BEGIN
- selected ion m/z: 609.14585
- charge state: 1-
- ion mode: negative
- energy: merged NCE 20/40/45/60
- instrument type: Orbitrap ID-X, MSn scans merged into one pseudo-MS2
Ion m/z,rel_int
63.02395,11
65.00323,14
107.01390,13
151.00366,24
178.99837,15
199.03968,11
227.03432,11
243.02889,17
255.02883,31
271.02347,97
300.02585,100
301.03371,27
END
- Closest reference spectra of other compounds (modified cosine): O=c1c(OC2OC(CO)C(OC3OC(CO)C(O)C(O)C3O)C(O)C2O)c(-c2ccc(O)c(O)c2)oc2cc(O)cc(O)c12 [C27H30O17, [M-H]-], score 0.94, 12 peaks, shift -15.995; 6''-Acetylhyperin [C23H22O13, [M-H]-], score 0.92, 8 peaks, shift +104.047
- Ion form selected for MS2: [M-H]-
- Neutral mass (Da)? 610.1534
- Formulas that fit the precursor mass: C18H31F4N8O5PS2 (-0.2 ppm), C27H30O16 (-0.4 ppm), C17H31Cl2F6N8O3P (-1.1 ppm), C29H24ClN10O2P (+3.5 ppm); 503 CHNOPSFCl formulas within 5 ppm
- Neutral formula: C27H30O16
- Which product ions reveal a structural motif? 151.00366 = flavonoid A-ring RDA ion (1,3A-)
- Chemical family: Flavonoids / Flavonoid glycosides
- NP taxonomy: Shikimates and Phenylpropanoids > Flavonoids > Flavonols
- Assigned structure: CC1OC(OCC2OC(Oc3c(-c4ccc(O)c(O)c4)oc4cc(O)cc(O)c4c3=O)C(O)C(O)C2O)C(O)C(O)C1O
